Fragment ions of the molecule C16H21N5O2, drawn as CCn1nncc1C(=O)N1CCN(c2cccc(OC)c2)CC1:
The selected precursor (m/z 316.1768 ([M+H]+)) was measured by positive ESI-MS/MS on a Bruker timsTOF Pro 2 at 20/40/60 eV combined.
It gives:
68.014 11 C3H2NO+
107.055 17
134.060 21 C8H8NO+
135.069 10 C6H7N4+
136.076 14 C8H10NO+
148.075 15 C9H10NO+
149.083 12 C7H9N4+
150.091 24 C9H12NO+
162.091 37 C10H12NO+
190.111 14 C9H12N5+
191.118 17 C11H15N2O+
193.134 24 C11H17N2O+
201.102 11 C12H13N2O+
215.118 11
219.113 21 C12H15N2O2+
316.177 100 C16H22N5O2+
Collision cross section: 182.4
